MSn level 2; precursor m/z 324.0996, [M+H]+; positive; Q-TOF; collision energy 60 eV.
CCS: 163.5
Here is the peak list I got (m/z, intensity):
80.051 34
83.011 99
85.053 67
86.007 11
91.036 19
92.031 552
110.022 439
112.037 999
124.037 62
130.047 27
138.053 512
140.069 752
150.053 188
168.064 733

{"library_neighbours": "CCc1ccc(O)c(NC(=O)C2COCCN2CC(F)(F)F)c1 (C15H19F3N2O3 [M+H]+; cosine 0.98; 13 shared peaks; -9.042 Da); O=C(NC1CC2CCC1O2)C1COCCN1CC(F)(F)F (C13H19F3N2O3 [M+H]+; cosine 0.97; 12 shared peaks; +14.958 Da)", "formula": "C12H16F3N3O2S", "fragments": "168.064 C6H9F3NO+; 140.069 C5H9F3N+; 138.053 C5H7F3N+; 112.037 C3H5F3N+; 92.031 C3H4F2N+", "smiles": "CC(NC(=O)C1COCCN1CC(F)(F)F)c1nccs1"}
